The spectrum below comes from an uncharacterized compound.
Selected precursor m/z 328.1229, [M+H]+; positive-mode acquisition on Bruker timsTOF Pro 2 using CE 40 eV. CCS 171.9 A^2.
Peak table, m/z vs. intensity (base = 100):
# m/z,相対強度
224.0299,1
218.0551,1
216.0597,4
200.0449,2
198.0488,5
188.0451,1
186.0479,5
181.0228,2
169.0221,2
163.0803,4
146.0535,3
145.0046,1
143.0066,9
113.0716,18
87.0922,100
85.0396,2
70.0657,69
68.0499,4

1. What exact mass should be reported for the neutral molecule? 327.1150
2. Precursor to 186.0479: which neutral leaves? C6H10N2O2
3. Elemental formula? C15H19ClFN3O2
4. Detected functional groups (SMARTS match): secondary amine; urea; benzene ring; pyrrolidine; aryl fluoride; aryl chloride
5. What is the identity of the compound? 3-[(2RS,3SR)-2-(4-chloro-3-fluorophenyl)oxolan-3-yl]-1-[(3R)-pyrrolidin-3-yl]urea
6. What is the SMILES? O=C(NC1CCNC1)NC1CCOC1c1ccc(Cl)c(F)c1
